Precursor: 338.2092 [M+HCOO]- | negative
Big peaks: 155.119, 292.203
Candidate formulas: C13H28FN3O3 (-1.6 ppm), C16H27N3O2 (+2.3 ppm), C14H32NO3P (-3.4 ppm), C15H32ClNO2 (-4.0 ppm), C11H28ClN7 (+5.2 ppm); 8 CHNOPSFCl formulas within 10 ppm
Composition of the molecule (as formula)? C16H27N3O2
Annotate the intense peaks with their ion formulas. 292.203 C16H26N3O2-; 155.119 C8H15N2O-
Proposed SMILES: O=C(NCCNC(=O)C1CCCC1)NC(C1CC1)C1CC1
Instrument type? Bruker timsTOF Pro 2
Energy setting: stepped 20/40/60 eV
Collision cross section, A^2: 187.7
